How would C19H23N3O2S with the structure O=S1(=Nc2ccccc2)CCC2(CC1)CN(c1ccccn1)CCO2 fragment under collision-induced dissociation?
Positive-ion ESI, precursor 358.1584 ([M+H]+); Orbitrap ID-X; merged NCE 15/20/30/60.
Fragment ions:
m/z|abundance|label
358.1580|100|C19H24N3O2S+
266.1083|18|C13H18N2O2S+
265.1005|10|C13H17N2O2S+
251.1213|5|C13H19N2OS+
249.1055|15|C13H17N2OS+
238.0769|5|C11H14N2O2S+
189.1021|19|C11H13N2O+
175.0865|12|C10H11N2O+
159.0913|5|C10H11N2+
145.0757|5|C9H9N2+
133.0756|8|C8H9N2+
121.0757|46|C7H9N2+
119.0600|8|C7H7N2+
111.0259|5|
107.0600|11|C6H7N2+
96.0440|9|C5H6NO+
92.0491|36|C6H6N+
81.0695|5|C6H9+
79.0538|5|C6H7+
65.0382|17|C5H5+
